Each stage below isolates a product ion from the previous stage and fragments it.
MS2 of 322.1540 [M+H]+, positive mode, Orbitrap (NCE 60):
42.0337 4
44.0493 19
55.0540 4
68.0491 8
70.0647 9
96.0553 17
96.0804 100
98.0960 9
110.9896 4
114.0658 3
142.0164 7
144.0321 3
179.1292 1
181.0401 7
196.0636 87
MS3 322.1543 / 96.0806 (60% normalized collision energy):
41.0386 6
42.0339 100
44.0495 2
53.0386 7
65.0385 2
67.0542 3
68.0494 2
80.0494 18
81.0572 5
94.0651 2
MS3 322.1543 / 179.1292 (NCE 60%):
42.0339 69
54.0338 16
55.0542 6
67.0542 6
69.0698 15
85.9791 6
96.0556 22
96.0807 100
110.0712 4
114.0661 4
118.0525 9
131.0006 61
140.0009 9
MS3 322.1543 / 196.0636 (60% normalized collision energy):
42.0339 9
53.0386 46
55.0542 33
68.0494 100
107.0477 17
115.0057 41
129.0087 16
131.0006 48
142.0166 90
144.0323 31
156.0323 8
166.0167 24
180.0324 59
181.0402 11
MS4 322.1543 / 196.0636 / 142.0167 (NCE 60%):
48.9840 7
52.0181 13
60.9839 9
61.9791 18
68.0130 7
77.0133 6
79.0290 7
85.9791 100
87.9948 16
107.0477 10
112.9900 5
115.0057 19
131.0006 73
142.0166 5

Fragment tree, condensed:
C14H21ClN7+, minus C8H11ClN6 gives C6H10N+
C14H21ClN7+, minus C5H6ClN3 gives C9H15N4+
C14H21ClN7+, minus C5H10N4 gives C9H11ClN3+, minus C4H6 gives C5H5ClN3+
Q: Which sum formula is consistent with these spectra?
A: C14H20ClN7
Q: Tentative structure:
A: CN(c1ncc(Cl)cn1)C1CCN(Cc2ncnn2C)CC1
